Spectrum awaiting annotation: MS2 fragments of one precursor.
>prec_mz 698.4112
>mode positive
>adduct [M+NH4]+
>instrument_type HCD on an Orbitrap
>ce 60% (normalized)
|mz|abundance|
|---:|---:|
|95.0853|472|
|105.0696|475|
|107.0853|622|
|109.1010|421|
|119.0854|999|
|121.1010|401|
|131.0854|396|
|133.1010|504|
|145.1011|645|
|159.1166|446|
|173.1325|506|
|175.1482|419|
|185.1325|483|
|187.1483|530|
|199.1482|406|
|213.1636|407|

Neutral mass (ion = [M+NH4]+): 698.4112 - 18.0338 = 680.3774 Da.
Tolerance 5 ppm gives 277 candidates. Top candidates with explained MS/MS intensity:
C36H47F3N8O2 0.0 ppm, 100%
C43H53ClF4 +0.3 ppm, 100%
C36H56O12 +0.3 ppm, 100%
Coverage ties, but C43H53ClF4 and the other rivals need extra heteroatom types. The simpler C36H56O12 is right (+0.3 ppm; RDBE 9).
Fragment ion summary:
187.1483 C14H19+, loss of C22H41NO12
185.1325 C14H17+, loss of C22H43NO12
173.1325 C13H17+, loss of C23H43NO12
145.1011 C11H13+, loss of C25H47NO12
133.1010 C10H13+, loss of C26H47NO12
119.0854 C9H11+, loss of C27H49NO12
107.0853 C8H11+, loss of C28H49NO12
105.0696 C8H9+, loss of C28H51NO12
95.0853 C7H11+, loss of C29H49NO12
Structure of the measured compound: Suavissimoside R1, C36H56O12, CC1CCC2(C(=O)OC3OC(CO)C(O)C(O)C3O)CCC3(C)C(=CCC4C5(C)CC(O)C(O)C(C)(C(=O)O)C5CCC43C)C2C1(C)O.
Alternative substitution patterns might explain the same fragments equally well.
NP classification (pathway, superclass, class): Terpenoids > Triterpenoids
Taxonomic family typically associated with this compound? Rosaceae
